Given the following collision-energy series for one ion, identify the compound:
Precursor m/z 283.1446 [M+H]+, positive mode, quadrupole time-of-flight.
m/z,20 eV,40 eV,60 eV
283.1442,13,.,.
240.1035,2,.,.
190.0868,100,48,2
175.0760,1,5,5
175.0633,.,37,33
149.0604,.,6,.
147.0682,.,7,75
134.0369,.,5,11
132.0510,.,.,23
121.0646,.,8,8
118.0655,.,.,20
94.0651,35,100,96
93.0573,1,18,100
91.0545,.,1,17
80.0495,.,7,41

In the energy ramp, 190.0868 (C11H12NO2+) starts as the base peak and 93.0573 (C6H7N+) ends as it.
formula	C17H18N2O2
name	[1-(7-methoxy-1-benzofuran-2-yl)ethyl][(pyridin-3-yl)methyl]amine
smiles	COc1cccc2cc(C(C)NCc3cccnc3)oc12
